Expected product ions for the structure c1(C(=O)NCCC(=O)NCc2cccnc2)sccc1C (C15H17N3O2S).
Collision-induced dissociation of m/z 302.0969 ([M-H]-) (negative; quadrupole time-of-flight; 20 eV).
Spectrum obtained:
{"ms2": [[204.078,100],[302.096,88],[140.017,80],[161.073,44],[149.070,11]]}
Ion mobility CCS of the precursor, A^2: 170.2
